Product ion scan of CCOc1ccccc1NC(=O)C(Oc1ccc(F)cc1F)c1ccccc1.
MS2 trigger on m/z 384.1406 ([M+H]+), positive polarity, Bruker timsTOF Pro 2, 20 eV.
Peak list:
* m/z 254.120 intensiteit 100
* m/z 176.070 intensiteit 72
* m/z 226.115 intensiteit 13
* m/z 226.123 intensiteit 12
